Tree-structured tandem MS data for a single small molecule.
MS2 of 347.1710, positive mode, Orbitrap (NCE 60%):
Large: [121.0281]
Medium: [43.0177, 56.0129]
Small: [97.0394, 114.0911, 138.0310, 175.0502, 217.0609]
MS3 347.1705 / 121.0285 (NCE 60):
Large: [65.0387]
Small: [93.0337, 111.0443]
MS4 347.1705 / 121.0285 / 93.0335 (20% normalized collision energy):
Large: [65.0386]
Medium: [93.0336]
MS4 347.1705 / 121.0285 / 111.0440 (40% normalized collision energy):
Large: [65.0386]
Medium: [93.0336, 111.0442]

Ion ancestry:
C17H23N4O4+, minus C10H18N4O2 gives C7H5O2+, minus CO gives C6H5O+
In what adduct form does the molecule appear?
[M+H]+
Best-fit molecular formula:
C17H22N4O4
Candidate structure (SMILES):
Cc1nc(COc2ccccc2C(=O)NCC2CN(C)CCO2)no1
